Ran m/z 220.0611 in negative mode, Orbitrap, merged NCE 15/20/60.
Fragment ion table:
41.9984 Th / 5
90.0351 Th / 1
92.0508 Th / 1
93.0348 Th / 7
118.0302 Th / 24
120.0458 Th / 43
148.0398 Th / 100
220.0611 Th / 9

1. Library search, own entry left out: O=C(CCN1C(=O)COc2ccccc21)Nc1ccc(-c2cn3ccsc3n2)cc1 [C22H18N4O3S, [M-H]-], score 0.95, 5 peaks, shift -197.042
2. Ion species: [M-H]-
3. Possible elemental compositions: C6H12ClN5O2 (+1.9 ppm), C11H11NO4 (-2.0 ppm), C6H11F4NO3 (+3.9 ppm); 5 CHNOPSFCl formulas within 5 ppm
4. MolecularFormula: C11H11NO4
5. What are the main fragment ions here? 120.0458 C7H6NO-, 118.0302 C7H4NO-, 93.0348 C6H5O-, 41.9984 CNO-
6. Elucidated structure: O=C(O)CCN1C(=O)COc2ccccc21
